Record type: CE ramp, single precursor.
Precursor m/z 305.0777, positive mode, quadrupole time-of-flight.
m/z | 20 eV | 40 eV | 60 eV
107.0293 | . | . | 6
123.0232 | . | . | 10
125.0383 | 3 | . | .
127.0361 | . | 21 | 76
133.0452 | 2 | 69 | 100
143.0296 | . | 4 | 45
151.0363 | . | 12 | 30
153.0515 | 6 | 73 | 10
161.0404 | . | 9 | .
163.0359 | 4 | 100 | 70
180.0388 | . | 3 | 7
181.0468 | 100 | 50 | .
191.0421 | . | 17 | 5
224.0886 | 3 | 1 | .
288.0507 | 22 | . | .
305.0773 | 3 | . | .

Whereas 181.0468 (C10H7F2O+) is the most intense fragment under gentle conditions, 133.0452 (C9H6F+) prevails under harsh ones.
adduct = [M+H]+
fragments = 288.0507 C12H12F2NO3S+; 181.0468 C10H7F2O+; 163.0359 C10H5F2+; 153.0515 C9H7F2+; 151.0363 C9H5F2+; 143.0296 C10H4F+; 133.0452 C9H6F+; 127.0361 C7H5F2+
formula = C12H14F2N2O3S
smiles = NS(=O)(=O)CCNC(=O)C1CC1c1cccc(F)c1F
